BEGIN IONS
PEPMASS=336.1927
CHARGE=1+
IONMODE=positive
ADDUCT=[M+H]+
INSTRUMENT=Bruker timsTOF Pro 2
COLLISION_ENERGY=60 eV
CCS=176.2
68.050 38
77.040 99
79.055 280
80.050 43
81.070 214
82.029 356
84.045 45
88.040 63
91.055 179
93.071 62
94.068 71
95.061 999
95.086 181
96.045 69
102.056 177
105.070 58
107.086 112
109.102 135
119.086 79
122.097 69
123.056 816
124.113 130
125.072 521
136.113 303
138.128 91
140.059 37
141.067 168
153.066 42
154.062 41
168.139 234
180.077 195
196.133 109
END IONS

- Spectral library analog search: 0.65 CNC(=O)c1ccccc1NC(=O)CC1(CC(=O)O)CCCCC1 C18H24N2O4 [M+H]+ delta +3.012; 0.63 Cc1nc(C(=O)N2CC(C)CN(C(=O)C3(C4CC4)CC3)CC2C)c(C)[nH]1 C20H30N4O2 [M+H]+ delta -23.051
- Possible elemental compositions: C14H26FN3O5 (-0.7 ppm), C17H25N3O4 (+2.7 ppm), C22H25NO2 (-9.3 ppm); 27 CHNOPSFCl formulas within 10 ppm
- Determine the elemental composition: C17H25N3O4
- Main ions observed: 168.139 C10H18NO+, 136.113 C9H14N+, 125.072 C6H9N2O+, 123.056 C6H7N2O+, 95.061 C5H7N2+, 82.029 C4H4NO+, 81.070 C6H9+, 79.055 C6H7+
- functional_groups: ester; methoxy; tertiary amine; pyrrolidine; pyrimidine
- Structure, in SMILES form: COC(=O)C1CC2CCCCC2N1Cc1cc(=O)n(C)c(=O)n1C
